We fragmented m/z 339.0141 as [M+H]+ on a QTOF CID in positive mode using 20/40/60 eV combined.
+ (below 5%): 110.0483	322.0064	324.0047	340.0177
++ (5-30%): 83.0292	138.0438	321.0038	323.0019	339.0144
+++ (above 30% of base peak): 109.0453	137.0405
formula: C14H12BrFN2O2
smiles: C(=O)(Nc1cn(C)cc(Br)c1=O)c1ccc(F)cc1C
name: N-(5-bromo-1-methyl-4-oxo-1,4-dihydropyridin-3-yl)-4-fluoro-2-methylbenzamide
